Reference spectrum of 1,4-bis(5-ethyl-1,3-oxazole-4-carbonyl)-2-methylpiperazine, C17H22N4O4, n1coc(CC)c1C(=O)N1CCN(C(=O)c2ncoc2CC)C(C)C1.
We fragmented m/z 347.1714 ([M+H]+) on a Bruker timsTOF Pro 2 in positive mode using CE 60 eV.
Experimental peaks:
strong (>30%): 123.056 124.040
medium (5-30%): 167.082
weak (<5%): 95.061
Ion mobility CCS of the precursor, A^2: 175.8
